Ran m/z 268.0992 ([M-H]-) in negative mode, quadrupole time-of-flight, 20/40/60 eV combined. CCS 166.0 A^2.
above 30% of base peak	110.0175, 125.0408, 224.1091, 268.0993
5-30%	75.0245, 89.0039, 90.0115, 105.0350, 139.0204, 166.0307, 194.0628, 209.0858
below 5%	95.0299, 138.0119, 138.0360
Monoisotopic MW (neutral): 269.1063. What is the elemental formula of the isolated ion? C13H15FNO4-. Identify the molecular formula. C13H16FNO4. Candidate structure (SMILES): COc1ccc(C(=O)NC(C(=O)O)C(C)C)cc1F.
